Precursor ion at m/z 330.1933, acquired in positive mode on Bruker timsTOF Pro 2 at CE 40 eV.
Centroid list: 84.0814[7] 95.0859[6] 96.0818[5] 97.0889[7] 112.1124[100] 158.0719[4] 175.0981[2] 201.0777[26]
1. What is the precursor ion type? [M+H]+
2. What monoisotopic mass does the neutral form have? 329.1852
3. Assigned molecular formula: C17H23N5O2
4. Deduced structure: CC(C)(O)C1CCCN1C(=O)NCc1ccnc(-n2cccn2)c1
5. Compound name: 2-(2-hydroxypropan-2-yl)-N-{[2-(1H-pyrazol-1-yl)pyridin-4-yl]methyl}pyrrolidine-1-carboxamide
